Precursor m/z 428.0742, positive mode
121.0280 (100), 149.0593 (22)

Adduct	[M+H]+
Neutral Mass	427.0660
Candidate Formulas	C16H14FN3O10 (+1.4 ppm), C18H22NO5PS2 (-1.8 ppm), C20H17N3O4S2 (+2.1 ppm), C19H22ClNO4S2 (-2.2 ppm), C11H15ClFN7O8 (+3.4 ppm); 129 CHNOPSFCl formulas within 5 ppm
Formula	C20H17N3O4S2
Groups	aniline nitrogen; sulfonamide; benzene ring; thiophene
Smiles	CCOc1ccc(-c2nc(-c3ccc(NS(=O)(=O)c4cccs4)cc3)no2)cc1
Instrument	Orbitrap ID-X
Collision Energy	60% (normalized)
